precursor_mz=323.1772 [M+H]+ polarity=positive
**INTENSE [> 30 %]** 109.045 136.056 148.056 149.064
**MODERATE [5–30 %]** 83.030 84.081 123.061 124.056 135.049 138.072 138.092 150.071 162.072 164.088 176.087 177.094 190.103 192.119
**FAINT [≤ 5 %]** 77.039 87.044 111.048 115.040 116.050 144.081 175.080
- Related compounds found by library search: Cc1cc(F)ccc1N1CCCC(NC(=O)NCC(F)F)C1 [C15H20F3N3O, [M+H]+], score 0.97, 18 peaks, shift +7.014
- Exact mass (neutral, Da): 322.1693
- Elemental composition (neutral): C17H23FN2O3
- Product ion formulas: 149.064 C9H8FN+; 136.056 C8H7FN+; 109.045 C7H6F+
- What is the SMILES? C1CC(NC(=O)CCC(=O)OC)CN(c2ccc(F)cc2C)C1
- Instrument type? Bruker timsTOF Pro 2
- Energy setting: 60 eV
- CCS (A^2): 173.5
